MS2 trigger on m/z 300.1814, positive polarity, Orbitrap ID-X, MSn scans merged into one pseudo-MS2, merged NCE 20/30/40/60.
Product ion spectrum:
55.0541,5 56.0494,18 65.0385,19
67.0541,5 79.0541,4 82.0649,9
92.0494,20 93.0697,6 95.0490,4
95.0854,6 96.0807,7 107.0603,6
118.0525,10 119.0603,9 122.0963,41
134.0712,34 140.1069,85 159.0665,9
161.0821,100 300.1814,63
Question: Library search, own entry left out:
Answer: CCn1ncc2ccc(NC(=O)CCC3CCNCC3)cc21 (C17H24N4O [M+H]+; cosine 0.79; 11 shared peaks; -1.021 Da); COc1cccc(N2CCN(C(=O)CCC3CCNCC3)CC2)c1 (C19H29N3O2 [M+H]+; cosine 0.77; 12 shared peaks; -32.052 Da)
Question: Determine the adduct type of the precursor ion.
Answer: [M+H]+
Question: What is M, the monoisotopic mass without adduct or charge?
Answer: 299.1746
Question: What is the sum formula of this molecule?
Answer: C16H21N5O
Question: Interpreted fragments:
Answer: 161.0821 C8H9N4+, 159.0665 C8H7N4+, 140.1069 C8H14NO+, 122.0963 C8H12N+, 92.0494 C6H6N+, 82.0649 C5H8N+, 65.0385 C5H5+, 56.0494 C3H6N+
Question: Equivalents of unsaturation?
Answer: 9
Question: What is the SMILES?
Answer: O=C(CCC1CCNCC1)Nc1ccc(-c2ncn[nH]2)cc1
